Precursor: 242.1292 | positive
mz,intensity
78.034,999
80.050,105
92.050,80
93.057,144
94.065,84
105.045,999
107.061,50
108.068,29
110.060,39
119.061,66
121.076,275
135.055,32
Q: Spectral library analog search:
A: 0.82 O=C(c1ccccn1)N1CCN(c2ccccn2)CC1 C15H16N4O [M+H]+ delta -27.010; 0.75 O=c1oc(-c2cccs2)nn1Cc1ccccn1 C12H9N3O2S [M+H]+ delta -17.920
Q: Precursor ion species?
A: [M+H]+
Q: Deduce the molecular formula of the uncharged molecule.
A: C14H15N3O
Q: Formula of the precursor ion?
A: C14H16N3O+
Q: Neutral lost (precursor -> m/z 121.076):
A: C7H7NO
Q: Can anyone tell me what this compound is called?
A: N-ethyl-N-(2-methylpyridin-3-yl)pyridine-3-carboxamide
Q: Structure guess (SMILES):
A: CCN(C(=O)c1cccnc1)c1cccnc1C
Q: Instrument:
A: Bruker timsTOF Pro 2
Q: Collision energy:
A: 60 eV
Q: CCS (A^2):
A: 157.0
